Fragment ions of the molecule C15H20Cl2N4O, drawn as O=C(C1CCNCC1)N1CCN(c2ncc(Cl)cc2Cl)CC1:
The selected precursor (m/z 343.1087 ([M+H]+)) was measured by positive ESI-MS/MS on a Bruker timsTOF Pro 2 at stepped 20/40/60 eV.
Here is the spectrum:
> 343.1093|100% <C15H21Cl2N4O+>
> 232.0410|43% <C9H12Cl2N3+>
> 112.0761|39% <C6H10NO+>
> 188.9987|28% <C7H7Cl2N2+>
> 84.0812|14% <C5H10N+>
> 94.0658|6% <C6H8N+>
